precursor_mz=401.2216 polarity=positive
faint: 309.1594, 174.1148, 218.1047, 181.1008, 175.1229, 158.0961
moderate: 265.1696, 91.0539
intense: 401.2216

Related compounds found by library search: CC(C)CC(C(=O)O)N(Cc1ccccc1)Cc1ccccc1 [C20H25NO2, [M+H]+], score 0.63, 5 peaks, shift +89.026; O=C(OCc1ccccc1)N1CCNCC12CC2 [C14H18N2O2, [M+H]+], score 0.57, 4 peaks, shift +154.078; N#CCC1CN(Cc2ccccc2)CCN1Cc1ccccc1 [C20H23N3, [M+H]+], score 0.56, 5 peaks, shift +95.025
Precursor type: [M+H]+
Formula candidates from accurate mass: C21H29ClN6 (+0.3 ppm), C17H34ClFN2O5 (+0.7 ppm), C26H28N2O2 (-1.9 ppm), C16H37N2O5PS (-4.4 ppm); 41 CHNOPSFCl formulas within 5 ppm
State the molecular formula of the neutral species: C26H28N2O2
Can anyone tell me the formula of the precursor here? C26H29N2O2+
Can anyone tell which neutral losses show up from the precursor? C7H8 (toluene) to 309.1594
Which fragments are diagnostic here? 91.0539 = benzyl/tropylium
What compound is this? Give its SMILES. O=C(OCc1ccccc1)C1CN(Cc2ccccc2)CCN1Cc1ccccc1
Instrument: Orbitrap ID-X
Energy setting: NCE 20%
